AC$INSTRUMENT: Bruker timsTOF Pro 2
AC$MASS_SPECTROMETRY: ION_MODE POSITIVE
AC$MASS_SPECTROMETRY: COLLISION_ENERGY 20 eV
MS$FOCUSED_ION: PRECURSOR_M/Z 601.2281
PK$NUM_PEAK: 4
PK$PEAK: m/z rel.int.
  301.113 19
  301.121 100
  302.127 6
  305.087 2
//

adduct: [2M+H]+
neutral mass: 300.1110
formula: C16H16N2O4
